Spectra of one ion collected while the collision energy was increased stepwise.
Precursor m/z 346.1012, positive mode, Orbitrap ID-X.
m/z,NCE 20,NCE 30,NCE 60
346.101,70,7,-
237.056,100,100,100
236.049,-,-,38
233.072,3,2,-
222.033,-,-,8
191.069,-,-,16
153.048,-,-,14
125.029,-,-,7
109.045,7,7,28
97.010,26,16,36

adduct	[M+H]+
fragments	237.056 C10H11N3O2S+, 236.049 C10H10N3O2S+, 191.069 C9H9N3O2+, 109.045 C7H6F+
formula	C17H16FN3O2S
smiles	Cc1cnc2c(c1SCc1ccccc1F)c(=O)n(C)c(=O)n2C
